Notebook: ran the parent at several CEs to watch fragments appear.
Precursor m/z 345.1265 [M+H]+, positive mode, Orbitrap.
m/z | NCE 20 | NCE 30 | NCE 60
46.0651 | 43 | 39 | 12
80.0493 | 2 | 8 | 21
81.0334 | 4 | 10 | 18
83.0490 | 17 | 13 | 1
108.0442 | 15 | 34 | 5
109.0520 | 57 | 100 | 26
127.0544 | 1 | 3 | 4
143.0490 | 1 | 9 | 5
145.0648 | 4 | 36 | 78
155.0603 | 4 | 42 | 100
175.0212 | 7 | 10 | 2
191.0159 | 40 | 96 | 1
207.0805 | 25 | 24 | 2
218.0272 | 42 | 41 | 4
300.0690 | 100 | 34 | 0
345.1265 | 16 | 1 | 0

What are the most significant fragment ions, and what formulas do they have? 300.0690 C16H14NO3S+, 218.0272 C11H8NO2S+, 191.0159 C10H7O2S+, 175.0212 C10H7OS+, 109.0520 C6H7NO+, 108.0442 C6H6NO+, 83.0490 C5H7O+, 81.0334 C5H5O+. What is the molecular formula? C18H20N2O3S. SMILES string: CN(C)C(CNS(=O)(=O)c1ccc2ccccc2c1)c1ccco1.
